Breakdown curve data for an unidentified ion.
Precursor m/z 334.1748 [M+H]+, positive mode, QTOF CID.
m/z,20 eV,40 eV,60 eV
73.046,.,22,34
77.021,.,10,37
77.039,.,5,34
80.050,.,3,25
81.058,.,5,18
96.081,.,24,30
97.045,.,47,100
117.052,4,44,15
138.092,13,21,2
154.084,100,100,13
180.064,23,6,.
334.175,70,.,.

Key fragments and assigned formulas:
180.064 C7H9F3NO+, 154.084 C6H11F3N+, 138.092 C8H12NO+, 117.052 C6H7F2+, 96.081 C6H10N+, 81.058 C5H7N+, 80.050 C5H6N+, 77.021 C3H3F2+
Identify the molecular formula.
C15H22F3N3O2
Structure, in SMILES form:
Cc1noc(C)c1C(C)CNC(=O)N1CC(C)(CC(F)(F)F)C1
Can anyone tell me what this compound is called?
N-[2-(3,5-dimethyl-1,2-oxazol-4-yl)propyl]-3-methyl-3-(2,2,2-trifluoroethyl)azetidine-1-carboxamide
